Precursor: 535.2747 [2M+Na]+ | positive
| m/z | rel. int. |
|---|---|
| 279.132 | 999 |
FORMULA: C12H20N2O4
FRAGMENTS: 279.132 C12H20N2NaO4+
INSTRUMENT: Bruker timsTOF Pro 2
COLLISION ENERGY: 20 eV
CCS: 212.5
